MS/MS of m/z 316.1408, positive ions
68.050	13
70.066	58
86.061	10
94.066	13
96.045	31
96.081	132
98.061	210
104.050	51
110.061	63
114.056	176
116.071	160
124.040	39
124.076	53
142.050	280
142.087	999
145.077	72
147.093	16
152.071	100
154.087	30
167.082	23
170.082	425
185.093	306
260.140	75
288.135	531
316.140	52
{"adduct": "[M+H]+", "formula": "C15H17N5O3", "precursor_ion": "C15H18N5O3+", "fragments": "170.082 C8H12NO3+; 142.087 C7H12NO2+; 142.050 C6H8NO3+", "smiles": "OC(=O)C1CCN(C(=O)C(C)n2nnc(-c3ccccc3)n2)C1", "instrument": "Bruker timsTOF Pro 2", "collision_energy": "20/40/60 eV combined", "ccs": "175.8"}
